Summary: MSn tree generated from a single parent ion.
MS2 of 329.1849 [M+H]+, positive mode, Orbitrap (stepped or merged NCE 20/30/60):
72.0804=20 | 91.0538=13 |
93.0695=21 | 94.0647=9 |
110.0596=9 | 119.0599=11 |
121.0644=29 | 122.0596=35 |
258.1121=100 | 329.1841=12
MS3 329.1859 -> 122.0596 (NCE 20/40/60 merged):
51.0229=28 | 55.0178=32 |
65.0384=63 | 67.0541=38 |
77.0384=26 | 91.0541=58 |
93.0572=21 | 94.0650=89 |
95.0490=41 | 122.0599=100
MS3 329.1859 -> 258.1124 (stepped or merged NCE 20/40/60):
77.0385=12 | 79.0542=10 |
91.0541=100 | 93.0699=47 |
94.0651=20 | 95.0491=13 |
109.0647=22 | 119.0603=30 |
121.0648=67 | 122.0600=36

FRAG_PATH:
C19H25N2O3+ -(C12H17NO2)-> C7H8NO+
C19H25N2O3+ -(C4H9N)-> C15H16NO3+
{"formula": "C19H24N2O3", "smiles": "c1cc(C)ccc1OCC(=O)NCC(c1ccco1)N1CCCC1"}
